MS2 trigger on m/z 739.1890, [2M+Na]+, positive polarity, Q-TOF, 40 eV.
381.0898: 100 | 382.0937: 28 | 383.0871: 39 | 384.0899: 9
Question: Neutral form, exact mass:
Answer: 358.0997
Question: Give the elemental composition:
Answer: C18H16ClFN4O
Question: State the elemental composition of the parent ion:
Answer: C36H32Cl2F2N8NaO2+
